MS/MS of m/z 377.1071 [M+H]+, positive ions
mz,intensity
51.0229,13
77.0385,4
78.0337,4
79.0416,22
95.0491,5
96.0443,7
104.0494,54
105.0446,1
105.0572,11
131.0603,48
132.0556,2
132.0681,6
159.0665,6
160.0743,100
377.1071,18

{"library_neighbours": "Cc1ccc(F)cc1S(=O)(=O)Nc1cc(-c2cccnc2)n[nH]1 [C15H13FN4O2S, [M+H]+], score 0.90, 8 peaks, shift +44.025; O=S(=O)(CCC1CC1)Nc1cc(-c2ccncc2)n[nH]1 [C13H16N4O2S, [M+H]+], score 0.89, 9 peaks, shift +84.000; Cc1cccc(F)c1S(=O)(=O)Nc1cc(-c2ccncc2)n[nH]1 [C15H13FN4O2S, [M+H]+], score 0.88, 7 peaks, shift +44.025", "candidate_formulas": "C20H16N4O2S (+1.1 ppm), C16H25Cl2F3S (-2.1 ppm), C25H13FN2O (-3.6 ppm); 71 CHNOPSFCl formulas within 5 ppm", "formula": "C20H16N4O2S", "precursor_ion": "C20H17N4O2S+", "diagnostic_ions": "77.0385 = phenyl", "rdbe": "15", "groups": "sulfonamide, benzene ring, pyridine, pyrazole", "smiles": "c1ccccc1-c1cccc(S(=O)(=O)Nc2cc(-c3cccnc3)[nH]n2)c1", "instrument": "Orbitrap ID-X, MSn scans merged into one pseudo-MS2", "collision_energy": "merged NCE 20/40/45/60"}
